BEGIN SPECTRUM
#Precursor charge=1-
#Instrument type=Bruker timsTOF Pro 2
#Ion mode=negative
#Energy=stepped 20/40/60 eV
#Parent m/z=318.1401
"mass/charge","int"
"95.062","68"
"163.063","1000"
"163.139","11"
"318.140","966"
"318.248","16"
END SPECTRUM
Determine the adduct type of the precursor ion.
[M-H]-
Formula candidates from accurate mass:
C12H22FN5O2S (-1.4 ppm), C15H21N5OS (+2.2 ppm), C12H19F6N3 (-2.9 ppm); 32 CHNOPSFCl formulas within 10 ppm
Molecular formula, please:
C15H21N5OS
Major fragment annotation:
95.062 C5H7N2-
Give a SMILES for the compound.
Cc1cc(C(=O)Nc2nnc(CC3CCCCC3)s2)n(C)n1
